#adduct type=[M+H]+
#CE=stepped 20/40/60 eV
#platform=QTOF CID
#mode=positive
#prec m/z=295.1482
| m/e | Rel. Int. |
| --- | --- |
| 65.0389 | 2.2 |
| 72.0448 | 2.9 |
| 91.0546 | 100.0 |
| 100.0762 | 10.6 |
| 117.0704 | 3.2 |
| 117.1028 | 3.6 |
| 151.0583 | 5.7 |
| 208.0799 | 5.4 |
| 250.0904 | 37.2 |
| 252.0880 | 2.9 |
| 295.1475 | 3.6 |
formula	C15H22N2O2S
fragments	250.0904 C13H16NO2S+, 208.0799 C11H14NOS+, 151.0583 C9H11S+, 117.1028 C5H13N2O+, 100.0762 C5H10NO+, 91.0546 C7H7+
diagnostic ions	91.0546 = benzyl/tropylium
groups	amide, thioether, benzene ring
smiles	CC(SCc1ccccc1)C(=O)NCCC(=O)N(C)C
